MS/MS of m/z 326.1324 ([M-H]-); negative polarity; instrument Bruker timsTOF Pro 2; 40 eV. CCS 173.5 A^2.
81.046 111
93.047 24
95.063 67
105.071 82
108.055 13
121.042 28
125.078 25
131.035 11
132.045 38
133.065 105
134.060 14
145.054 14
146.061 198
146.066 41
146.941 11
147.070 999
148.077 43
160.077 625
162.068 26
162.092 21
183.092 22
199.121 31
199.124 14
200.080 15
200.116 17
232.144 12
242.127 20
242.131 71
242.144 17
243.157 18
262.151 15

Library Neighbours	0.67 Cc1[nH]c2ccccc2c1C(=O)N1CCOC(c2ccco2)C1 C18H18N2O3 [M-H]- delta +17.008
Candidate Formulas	C15H19F2N3O3 (+0.7 ppm), C9H20F2N7O2P (+3.9 ppm), C21H17N3O (+7.7 ppm), C12H23F2N3O3S (-9.6 ppm); 41 CHNOPSFCl formulas within 10 ppm
Formula	C15H19F2N3O3
Smiles	Cn1nccc1C(NC(=O)CC12CCCCC1C2(F)F)C(=O)O
